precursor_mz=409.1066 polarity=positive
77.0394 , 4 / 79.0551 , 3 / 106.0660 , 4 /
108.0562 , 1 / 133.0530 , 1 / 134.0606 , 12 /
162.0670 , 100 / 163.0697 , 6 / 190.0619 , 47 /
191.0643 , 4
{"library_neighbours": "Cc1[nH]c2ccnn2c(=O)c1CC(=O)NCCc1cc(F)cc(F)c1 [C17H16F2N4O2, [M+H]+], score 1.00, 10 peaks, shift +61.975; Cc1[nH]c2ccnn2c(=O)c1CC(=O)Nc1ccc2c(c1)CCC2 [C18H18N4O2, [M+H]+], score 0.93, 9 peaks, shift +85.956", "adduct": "[M+H]+", "formula": "C21H17ClN4O3", "fragments": "190.0619 C9H8N3O2+, 162.0670 C8H8N3O+, 134.0606 C8H8NO+, 106.0660 C7H8N+, 77.0394 C6H5+", "diagnostic_ions": "77.0394 = phenyl", "smiles": "c1(Oc2ccc(NC(=O)Cc3c(C)[nH]c4ccnn4c3=O)cc2)ccccc1Cl", "name": "N-[4-(2-chlorophenoxy)phenyl]-2-{5-methyl-7-oxo-4H,7H-pyrazolo[1,5-a]pyrimidin-6-yl}acetamide", "instrument": "Bruker timsTOF Pro 2", "collision_energy": "20/40/60 eV combined", "ccs": "196.9"}
